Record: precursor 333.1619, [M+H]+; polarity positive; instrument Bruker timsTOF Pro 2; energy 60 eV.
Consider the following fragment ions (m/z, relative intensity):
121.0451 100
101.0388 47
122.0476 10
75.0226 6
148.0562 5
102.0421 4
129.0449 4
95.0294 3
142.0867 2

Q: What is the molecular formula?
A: C18H21FN2O3
Q: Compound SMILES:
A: CCOC(=O)C1CCN(Cc2coc(-c3ccc(F)cc3)n2)CC1
